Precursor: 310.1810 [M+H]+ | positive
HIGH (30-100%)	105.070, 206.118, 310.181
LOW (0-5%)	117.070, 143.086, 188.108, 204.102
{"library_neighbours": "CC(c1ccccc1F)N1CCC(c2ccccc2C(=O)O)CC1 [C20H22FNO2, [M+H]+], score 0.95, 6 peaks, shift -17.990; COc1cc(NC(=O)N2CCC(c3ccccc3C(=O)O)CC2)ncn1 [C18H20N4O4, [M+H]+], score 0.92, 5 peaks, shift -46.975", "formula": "C20H23NO2", "smiles": "CC(c1ccccc1)N1CCC(c2ccccc2C(=O)O)CC1", "instrument": "Bruker timsTOF Pro 2", "collision_energy": "20 eV", "ccs": "174.3"}
